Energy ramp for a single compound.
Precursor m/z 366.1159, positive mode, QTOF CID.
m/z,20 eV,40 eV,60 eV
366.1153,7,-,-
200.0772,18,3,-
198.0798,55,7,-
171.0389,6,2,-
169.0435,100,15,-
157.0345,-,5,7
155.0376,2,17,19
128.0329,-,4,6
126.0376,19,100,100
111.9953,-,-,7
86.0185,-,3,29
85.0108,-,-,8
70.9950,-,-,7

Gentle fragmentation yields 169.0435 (C7H9N2OS+) as the main ion, while stronger fragmentation makes 126.0376 (C6H8NS+) the main ion.
Precursor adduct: [M+H]+. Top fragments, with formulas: 198.0798 C9H13ClN3+; 169.0435 C7H9N2OS+; 155.0376 C7H8ClN2+; 126.0376 C6H8NS+. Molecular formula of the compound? C16H20ClN5OS. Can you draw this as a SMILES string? Cc1nc(CNC(=O)N2CCN(c3ccc(Cl)cn3)CC2)sc1C.
